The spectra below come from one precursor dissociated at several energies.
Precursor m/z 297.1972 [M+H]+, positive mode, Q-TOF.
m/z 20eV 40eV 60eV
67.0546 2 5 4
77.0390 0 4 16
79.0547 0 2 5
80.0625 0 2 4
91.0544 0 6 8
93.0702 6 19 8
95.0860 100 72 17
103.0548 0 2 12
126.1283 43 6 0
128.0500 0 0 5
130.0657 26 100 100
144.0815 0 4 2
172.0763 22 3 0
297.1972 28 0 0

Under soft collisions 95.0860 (C7H11+) leads; under hard collisions 130.0657 (C9H8N+) leads.
fragments: 172.0763 C11H10NO+, 130.0657 C9H8N+, 126.1283 C8H16N+, 95.0860 C7H11+, 93.0702 C7H9+, 77.0390 C6H5+
formula: C19H24N2O
smiles: CN(C(=O)CCc1ccc2[nH]ccc2c1)C(C1CC1)C1CC1
name: N-(dicyclopropylmethyl)-3-(1H-indol-5-yl)-N-methylpropanamide
